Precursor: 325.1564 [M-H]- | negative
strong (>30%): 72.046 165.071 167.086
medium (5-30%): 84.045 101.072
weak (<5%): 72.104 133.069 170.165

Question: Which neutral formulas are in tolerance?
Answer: C10H24FN6O3P (+1.6 ppm), C19H22N2O3 (+1.9 ppm), C11H27ClN6OS (-5.8 ppm); 39 CHNOPSFCl formulas within 10 ppm
Question: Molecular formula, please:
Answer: C19H22N2O3
Question: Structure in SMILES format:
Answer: CNC(=O)CCNC(=O)COC(c1ccccc1)c1ccccc1
Question: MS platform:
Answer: Bruker timsTOF Pro 2
Question: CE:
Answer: 60 eV
Question: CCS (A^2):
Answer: 184.4
